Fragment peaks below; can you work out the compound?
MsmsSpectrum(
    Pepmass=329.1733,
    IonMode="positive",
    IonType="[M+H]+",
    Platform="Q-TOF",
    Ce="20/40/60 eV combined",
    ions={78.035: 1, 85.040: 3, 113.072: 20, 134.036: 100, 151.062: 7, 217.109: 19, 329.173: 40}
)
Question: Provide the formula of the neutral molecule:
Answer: C16H20N6O2
Question: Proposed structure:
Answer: CCn1cc(OC2CCCC2NC(=O)c2cnn(C)c2C#N)cn1
